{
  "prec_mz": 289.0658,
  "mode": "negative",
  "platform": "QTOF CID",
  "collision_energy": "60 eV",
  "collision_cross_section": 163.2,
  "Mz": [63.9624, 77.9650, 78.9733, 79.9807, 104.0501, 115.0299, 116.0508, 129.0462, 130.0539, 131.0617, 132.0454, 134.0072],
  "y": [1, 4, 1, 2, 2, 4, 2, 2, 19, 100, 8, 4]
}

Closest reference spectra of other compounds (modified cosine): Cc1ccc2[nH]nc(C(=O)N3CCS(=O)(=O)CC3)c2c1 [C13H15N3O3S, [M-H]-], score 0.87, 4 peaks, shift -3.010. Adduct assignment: [M-H]-. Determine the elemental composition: C14H14N2O3S. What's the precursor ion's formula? C14H13N2O3S-. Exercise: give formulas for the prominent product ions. 134.0072 C7H4NS-; 77.9650 NO2S-. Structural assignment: Cc1cc(C#N)ccc1S(=O)(=O)NCc1ccoc1C. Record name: 4-cyano-2-methyl-N-[(2-methylfuran-3-yl)methyl]benzene-1-sulfonamide.
